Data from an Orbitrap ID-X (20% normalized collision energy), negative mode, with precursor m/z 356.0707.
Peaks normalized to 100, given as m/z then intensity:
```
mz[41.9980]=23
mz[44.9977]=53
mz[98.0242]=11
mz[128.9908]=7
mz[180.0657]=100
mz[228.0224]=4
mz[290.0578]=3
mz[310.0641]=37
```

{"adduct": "[M+HCOO]-", "diagnostic_ions": "41.9980 = cyanate", "formula": "C15H15ClFNO3", "rdbe": "8", "groups": "amide; alcohol; benzene ring; furan; aryl fluoride; aryl chloride", "smiles": "CC(O)(CNC(=O)c1c(F)cccc1Cl)Cc1ccco1"}
